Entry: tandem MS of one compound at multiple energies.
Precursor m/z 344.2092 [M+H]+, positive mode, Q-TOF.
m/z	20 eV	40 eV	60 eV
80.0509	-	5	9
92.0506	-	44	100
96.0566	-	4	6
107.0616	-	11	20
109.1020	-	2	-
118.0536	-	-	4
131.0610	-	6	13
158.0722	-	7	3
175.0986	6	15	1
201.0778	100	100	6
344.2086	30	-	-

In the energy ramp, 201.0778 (C10H9N4O+) starts as the base peak and 92.0506 (C6H6N+) ends as it.
Question: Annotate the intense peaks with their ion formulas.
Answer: 201.0778 C10H9N4O+, 175.0986 C9H11N4+, 131.0610 C8H7N2+, 107.0616 C6H7N2+, 92.0506 C6H6N+
Question: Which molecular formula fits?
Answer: C18H25N5O2
Question: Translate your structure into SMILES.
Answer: CC1(C)CC(NC(=O)Nc2ccnn2Cc2ccccn2)C(C)(C)O1
Question: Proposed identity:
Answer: 1-{1-[(pyridin-2-yl)methyl]-1H-pyrazol-5-yl}-3-(2,2,5,5-tetramethyloxolan-3-yl)urea
